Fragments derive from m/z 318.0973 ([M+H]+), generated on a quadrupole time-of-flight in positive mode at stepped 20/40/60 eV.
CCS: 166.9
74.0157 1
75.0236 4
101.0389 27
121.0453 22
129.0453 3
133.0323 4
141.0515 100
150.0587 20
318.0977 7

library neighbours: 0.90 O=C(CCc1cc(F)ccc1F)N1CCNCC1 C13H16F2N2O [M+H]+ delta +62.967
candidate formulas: C14H17F2NO3S (+1.0 ppm), C8H18F2N5O2PS (+4.2 ppm), C11H15F4NO5 (+4.4 ppm), C14H12FN5O3 (-7.5 ppm); 54 CHNOPSFCl formulas within 10 ppm
formula: C14H17F2NO3S
fragments: 141.0515 C8H7F2+, 121.0453 C8H6F+, 101.0389 C8H5+
smiles: CC(C(=O)NC1CCS(=O)(=O)CC1)c1c(F)cccc1F
name: 2-(2,6-difluorophenyl)-N-(1,1-dioxo-1lambda6-thian-4-yl)propanamide
